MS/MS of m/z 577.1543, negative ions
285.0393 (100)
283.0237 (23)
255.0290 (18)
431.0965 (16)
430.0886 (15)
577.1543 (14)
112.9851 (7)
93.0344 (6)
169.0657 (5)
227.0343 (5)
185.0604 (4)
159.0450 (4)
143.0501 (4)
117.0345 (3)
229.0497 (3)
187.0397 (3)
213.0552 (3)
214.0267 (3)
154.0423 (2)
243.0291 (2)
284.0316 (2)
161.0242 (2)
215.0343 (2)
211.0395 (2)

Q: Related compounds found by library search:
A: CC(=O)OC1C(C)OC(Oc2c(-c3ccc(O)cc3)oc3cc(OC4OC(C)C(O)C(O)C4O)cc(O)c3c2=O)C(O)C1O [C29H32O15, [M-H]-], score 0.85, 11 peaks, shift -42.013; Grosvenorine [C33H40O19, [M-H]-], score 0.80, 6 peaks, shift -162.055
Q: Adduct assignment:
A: [M-H]-
Q: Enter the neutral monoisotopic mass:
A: 578.1636
Q: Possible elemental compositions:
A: C16H36Cl2N4O14 (+1.8 ppm), C25H33Cl2FN2O8 (+3.1 ppm), C24H33ClFN2O9P (+3.4 ppm), C27H30O14 (-3.4 ppm), C27H27ClF4N6S (-4.6 ppm); 395 CHNOPSFCl formulas within 5 ppm
Q: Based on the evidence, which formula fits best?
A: C27H30O14
Q: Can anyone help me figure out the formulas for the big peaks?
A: 431.0965 C21H19O10-; 430.0886 C21H18O10-; 285.0393 C15H9O6-; 283.0237 C15H7O6-; 255.0290 C14H7O5-; 93.0344 C6H5O-
Q: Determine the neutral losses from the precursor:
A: C6H10O4 (an anhydro-deoxyhexose) to 431.0965
Q: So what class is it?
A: Flavonoids / Flavonoid glycosides
Q: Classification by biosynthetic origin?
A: Shikimates and Phenylpropanoids; Flavonoids
Q: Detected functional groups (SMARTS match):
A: phenol; alcohol; glycoside; benzene ring
Q: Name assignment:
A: Kaempferitrin
Q: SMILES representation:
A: CC1OC(Oc2cc(O)c3c(=O)c(OC4OC(C)C(O)C(O)C4O)c(-c4ccc(O)cc4)oc3c2)C(O)C(O)C1O
Q: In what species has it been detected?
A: Arabidopsis thaliana, Chenopodiastrum murale, among others
Q: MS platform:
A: Orbitrap ID-X, MSn scans merged into one pseudo-MS2
Q: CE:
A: merged NCE 20/30/40/60
